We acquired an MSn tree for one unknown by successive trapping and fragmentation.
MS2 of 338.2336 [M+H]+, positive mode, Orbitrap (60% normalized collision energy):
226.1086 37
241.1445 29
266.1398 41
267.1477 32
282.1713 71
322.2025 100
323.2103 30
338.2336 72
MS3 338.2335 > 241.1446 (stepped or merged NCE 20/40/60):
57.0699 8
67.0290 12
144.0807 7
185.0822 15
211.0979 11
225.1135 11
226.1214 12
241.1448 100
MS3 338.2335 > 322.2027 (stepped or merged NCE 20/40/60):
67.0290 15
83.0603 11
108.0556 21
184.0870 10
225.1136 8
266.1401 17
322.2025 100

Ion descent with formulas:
C20H28N5+ -(CH4)-> C19H24N5+
Formula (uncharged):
C20H27N5
SMILES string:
CCCCNc1cc(C)nc2nc(-c3ccc(C(C)(C)C)cc3)nn12
